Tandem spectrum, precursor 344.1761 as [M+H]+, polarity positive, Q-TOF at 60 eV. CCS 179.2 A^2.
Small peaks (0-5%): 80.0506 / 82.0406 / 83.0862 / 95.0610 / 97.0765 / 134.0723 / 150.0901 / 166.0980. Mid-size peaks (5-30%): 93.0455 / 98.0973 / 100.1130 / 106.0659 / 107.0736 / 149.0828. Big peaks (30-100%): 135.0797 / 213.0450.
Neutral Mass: 343.1678
Precursor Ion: C14H26N5O3S+
Fragments: 213.0450 C7H9N4O2S+, 149.0828 C7H9N4+, 100.1130 C6H14N+
Formula: C14H25N5O3S
Rdbe: 5
Groups: methoxy, sulfonamide, piperidine
Smiles: COCc1nc2n(n1)CCCC2NS(=O)(=O)N1CCCC(C)C1
